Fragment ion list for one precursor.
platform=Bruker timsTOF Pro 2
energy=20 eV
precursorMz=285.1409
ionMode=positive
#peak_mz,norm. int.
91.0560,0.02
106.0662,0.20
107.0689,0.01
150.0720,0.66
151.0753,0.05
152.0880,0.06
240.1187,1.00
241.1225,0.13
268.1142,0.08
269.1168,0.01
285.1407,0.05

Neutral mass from [M+H]+: 285.1409 - 1.0073 = 284.1336 Da.
Only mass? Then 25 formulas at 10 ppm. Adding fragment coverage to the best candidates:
C17H17FN2O +4.0 ppm, 91%
C10H25N2O3PS +4.5 ppm, 88%
C7H15F3N8O +5.4 ppm, 91%
Tied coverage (C17H17FN2O / C7H15F3N8O). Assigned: C17H17FN2O | +4.0 ppm | RDBE 10
Fragment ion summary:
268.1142 C17H15FNO+, loss of ammonia (H3N)
240.1187 C16H15FN+, loss of formamide (or NH3 + CO) (CH3NO)
152.0880 C9H11FN+, loss of C8H7NO
150.0720 C9H9FN+, loss of C8H9NO
Here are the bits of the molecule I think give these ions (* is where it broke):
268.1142 *C(C(=O)N1CCc2ccc(F)cc2C1)c1ccccc1
152.0880 *N1CCc2ccc(F)cc2C1
150.0720 *N1CCc2ccc(F)cc2C1
The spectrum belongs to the C17H17FN2O compound NC(C(=O)N1CCc2ccc(F)cc2C1)c1ccccc1.
